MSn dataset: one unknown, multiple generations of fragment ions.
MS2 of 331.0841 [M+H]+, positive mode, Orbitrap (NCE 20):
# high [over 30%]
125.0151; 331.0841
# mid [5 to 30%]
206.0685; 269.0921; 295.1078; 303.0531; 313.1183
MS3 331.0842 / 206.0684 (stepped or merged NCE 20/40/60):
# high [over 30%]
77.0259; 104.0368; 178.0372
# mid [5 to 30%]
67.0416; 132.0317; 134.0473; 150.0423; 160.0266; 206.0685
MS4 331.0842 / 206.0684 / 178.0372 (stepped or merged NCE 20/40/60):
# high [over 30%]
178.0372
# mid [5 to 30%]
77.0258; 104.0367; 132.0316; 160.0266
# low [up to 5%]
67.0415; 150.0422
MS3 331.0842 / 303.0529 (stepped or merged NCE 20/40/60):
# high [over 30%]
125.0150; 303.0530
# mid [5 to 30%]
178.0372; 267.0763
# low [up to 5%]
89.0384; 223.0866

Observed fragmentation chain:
C17H16ClN2O3+, minus C7H6Cl gives C10H10N2O3+, minus C2H4 gives C8H6N2O3+
C17H16ClN2O3+, minus C2H4 gives C15H12ClN2O3+
- What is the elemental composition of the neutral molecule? C17H15ClN2O3
- Predicted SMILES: CCOC(=O)c1cn2cccc(OCc3ccc(Cl)cc3)c2n1
